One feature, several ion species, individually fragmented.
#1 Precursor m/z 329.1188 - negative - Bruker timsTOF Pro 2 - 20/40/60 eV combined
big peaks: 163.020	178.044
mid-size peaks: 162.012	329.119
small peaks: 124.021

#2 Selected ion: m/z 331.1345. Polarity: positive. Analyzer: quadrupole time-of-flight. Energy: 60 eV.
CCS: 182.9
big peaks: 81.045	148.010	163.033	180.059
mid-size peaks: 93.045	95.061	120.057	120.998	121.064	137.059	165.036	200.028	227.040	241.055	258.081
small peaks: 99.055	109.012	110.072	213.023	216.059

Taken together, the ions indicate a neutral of 330.1261 from 329.1188 as [M-H]-, 330.1272 from 331.1345 as [M+H]+.
1. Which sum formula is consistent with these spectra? C15H18N6OS
2. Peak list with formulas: from the [M+H]+ precursor, 180.059 C8H10N3S+, 163.033 C8H7N2S+, 148.010 C7H4N2S+, 120.057 C6H6N3+, 93.045 C5H5N2+
3. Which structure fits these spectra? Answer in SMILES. CCc1cc2c(NCc3cnc(COC)nc3N)ncnc2s1
